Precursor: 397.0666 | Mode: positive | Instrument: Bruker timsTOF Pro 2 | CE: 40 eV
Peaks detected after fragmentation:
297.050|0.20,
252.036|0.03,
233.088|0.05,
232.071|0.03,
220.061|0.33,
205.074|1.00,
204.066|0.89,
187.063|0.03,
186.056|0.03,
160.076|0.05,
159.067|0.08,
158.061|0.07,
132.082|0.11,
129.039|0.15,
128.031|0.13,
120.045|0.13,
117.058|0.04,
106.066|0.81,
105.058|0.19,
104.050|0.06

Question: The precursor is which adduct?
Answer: [M+H]+
Question: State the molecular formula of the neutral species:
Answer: C17H14F2N2O5S
Question: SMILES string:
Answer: O=C(O)C1CC(=O)N(c2ccc(S(=O)(=O)Nc3c(F)cccc3F)cc2)C1
